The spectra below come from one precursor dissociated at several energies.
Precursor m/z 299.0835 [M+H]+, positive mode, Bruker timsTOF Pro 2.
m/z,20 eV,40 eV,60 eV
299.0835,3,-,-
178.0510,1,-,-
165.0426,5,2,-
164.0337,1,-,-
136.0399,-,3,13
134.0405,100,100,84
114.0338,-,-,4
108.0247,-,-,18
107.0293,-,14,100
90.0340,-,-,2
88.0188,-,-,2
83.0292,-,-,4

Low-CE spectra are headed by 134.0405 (C8H5FN+); high-CE spectra are headed by 107.0293 (C7H4F+).
fragments	134.0405 C8H5FN+; 107.0293 C7H4F+
formula	C16H11FN2O3
smiles	N#Cc1cc(COc2cccc3c2NC(=O)CO3)ccc1F
name	2-fluoro-5-{[(3-oxo-3,4-dihydro-2H-1,4-benzoxazin-5-yl)oxy]methyl}benzonitrile
